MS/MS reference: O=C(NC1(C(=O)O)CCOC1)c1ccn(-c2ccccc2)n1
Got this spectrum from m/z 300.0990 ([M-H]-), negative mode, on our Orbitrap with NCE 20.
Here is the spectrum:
(226.0988,1000)(C13H12N3O-) (300.0992,794)(C15H14N3O4-) (143.0618,425)(C9H7N2-) (256.1093,85)(C14H14N3O2-) (185.0724,29)
